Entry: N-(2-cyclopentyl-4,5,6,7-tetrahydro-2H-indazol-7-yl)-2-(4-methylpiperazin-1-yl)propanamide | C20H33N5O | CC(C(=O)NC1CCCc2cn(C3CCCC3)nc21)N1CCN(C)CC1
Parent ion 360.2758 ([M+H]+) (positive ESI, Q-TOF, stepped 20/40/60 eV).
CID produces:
84.0821 10
94.0663 10
98.0848 4
104.0504 2
112.1007 2
121.0770 82
127.1239 62
172.1456 9
189.1396 89
360.2764 100
